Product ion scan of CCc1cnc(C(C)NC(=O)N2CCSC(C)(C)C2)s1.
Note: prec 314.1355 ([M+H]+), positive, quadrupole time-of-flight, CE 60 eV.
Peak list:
**TALL, >30%** 87.027 [C4H7S+],125.030 [C6H7NS+],140.054 [C7H10NS+]
**MEDIUM, 5-30%** 85.011 [C4H5S+],142.050
**SHORT, <5%** 70.995 [C3H3S+],72.003 [C3H4S+],72.081 [C4H10N+],79.055 [C6H7+],80.050 [C5H6N+],109.040,124.022 [C6H6NS+],127.026
Collision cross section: 175.2
